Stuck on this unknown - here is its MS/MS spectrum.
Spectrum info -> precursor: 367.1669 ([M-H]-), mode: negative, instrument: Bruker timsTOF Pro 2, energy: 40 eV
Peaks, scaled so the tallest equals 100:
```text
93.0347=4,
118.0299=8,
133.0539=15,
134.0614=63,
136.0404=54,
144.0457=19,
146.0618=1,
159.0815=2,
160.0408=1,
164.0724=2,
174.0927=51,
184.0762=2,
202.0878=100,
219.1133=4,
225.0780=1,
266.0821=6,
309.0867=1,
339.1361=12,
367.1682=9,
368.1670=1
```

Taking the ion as [M-H]-, the neutral mass is 367.1669 + 1.0073 = 368.1742 Da.
Formula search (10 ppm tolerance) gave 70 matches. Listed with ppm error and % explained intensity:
C14H24N8O2S -0.3 ppm, 99%
C21H24N2O4 +1.5 ppm, 99%
C16H25ClN6O2 +3.9 ppm, 99%
C15H25N6O3P +4.3 ppm, 99%
Candidate C21H24N2O4 preferred (+1.5 ppm, RDBE 11); candidates such as C14H24N8O2S achieve the same coverage only with more heteroatom kinds.
Explaining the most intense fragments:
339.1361 C19H19N2O4-, loss of ethylene (C2H4)
202.0878 C12H12NO2-, loss of C9H11NO2
174.0927 C11H12NO-, loss of C10H11NO3
144.0457 C9H6NO-, loss of C12H17NO3
136.0404 C7H6NO2-, loss of C14H17NO2
134.0614 C8H8NO-, loss of C13H15NO3
133.0539 C8H7NO-, loss of C13H16NO3
Fragments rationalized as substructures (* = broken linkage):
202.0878 *C(C)c1ccc2c(c1)OC(CC)C(=O)N2
144.0457 *c1ccccc1C(=O)NC(*)C
136.0404 *NC(=O)c1ccccc1O*
Identification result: 2-ethoxy-N-[1-(2-ethyl-3-oxo-3,4-dihydro-2H-1,4-benzoxazin-7-yl)ethyl]benzamide (C21H24N2O4) with SMILES CCOc1ccccc1C(=O)NC(C)c1ccc2c(c1)OC(CC)C(=O)N2.
The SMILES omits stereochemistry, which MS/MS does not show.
